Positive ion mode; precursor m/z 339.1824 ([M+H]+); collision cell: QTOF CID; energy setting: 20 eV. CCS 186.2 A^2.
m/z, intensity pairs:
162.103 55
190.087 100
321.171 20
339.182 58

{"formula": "C19H22N4O2", "precursor_ion": "C19H23N4O2+", "smiles": "O=C(O)c1cccc2c1CCCN2Cc1nnc(C2CC2)n1C1CC1"}
